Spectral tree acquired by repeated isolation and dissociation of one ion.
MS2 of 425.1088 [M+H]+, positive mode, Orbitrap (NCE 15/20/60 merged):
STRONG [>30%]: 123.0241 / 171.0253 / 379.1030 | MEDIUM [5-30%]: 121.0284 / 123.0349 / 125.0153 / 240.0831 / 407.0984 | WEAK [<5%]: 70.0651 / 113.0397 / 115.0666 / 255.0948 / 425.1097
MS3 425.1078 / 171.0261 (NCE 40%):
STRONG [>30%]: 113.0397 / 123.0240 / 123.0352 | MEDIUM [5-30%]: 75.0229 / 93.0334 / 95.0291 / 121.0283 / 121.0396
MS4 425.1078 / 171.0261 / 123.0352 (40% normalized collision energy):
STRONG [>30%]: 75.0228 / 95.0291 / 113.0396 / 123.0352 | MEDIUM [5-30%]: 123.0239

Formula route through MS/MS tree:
C20H20ClF2N2O4+, minus C12H15ClN2O2 gives C8H5F2O2+
formula: C20H19ClF2N2O4
smiles: O=C(c1ccccc1OC(F)F)N1CCN(C(=O)C(O)c2ccccc2Cl)CC1
